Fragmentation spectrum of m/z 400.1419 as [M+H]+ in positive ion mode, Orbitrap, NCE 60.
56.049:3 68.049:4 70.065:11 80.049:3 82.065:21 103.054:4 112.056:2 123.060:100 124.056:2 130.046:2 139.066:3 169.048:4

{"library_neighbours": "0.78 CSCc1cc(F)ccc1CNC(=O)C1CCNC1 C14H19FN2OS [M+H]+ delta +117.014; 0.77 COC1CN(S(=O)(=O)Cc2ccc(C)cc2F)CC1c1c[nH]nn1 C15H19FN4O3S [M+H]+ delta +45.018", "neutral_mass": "399.1341", "formula": "C17H20F3N5OS", "groups": "amide; secondary amine; thioether; benzene ring; pyrrolidine; aryl fluoride", "smiles": "C(=O)(NCc1ccc(F)cc1CSC)c1nnn(C2CCNC2)c1C(F)F"}
